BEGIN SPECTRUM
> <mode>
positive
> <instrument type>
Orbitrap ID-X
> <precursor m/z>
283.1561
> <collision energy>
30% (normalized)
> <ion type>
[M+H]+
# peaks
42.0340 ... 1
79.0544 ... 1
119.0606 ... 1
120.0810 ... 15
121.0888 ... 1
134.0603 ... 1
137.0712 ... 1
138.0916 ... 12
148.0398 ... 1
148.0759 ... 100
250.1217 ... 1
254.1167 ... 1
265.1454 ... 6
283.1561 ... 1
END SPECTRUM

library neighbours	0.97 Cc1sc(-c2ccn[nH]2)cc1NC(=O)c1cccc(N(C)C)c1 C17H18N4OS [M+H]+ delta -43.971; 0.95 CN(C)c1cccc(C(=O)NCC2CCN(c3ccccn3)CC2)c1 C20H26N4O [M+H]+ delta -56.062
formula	C16H18N4O
neutral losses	H2O (water) to 265.1454
groups	amide; aniline nitrogen; benzene ring
smiles	CN(C)c1cccc(C(=O)Nc2nccnc2C2CC2)c1
